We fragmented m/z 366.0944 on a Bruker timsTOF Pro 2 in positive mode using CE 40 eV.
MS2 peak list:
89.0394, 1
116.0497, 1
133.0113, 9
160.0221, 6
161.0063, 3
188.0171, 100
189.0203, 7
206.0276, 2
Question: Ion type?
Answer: [M+H]+
Question: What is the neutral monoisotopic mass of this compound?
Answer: 365.0868
Question: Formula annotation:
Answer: C16H19N3O3S2
Question: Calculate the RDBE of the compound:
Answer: 9
Question: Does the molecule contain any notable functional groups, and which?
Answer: amide, sulfonamide, benzene ring, pyrrolidine, thiazole
Question: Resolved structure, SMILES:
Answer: CCNS(=O)(=O)C1CCN(C(=O)c2ncsc2-c2ccccc2)C1
